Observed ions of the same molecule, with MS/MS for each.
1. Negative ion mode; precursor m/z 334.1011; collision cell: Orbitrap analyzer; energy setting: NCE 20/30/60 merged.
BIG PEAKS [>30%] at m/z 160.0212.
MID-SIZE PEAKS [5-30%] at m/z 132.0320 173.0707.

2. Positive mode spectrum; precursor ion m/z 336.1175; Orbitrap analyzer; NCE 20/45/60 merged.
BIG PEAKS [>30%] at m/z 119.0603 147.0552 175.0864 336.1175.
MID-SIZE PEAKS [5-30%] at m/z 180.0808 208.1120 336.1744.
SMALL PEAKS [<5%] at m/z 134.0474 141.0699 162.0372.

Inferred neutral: 335.1084 from 334.1011 as [M-H]-; 335.1102 from 336.1175 as [M+H]+
Question: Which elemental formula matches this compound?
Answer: C19H17N3OS
Question: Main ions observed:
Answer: from the [M-H]- precursor, 173.0707 C10H9N2O-, 160.0212 C9H6NS-, 132.0320 C7H4N2O-
Question: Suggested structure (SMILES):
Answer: O=c1[nH]c2ccccc2n1CCCSc1cccc2cccnc12
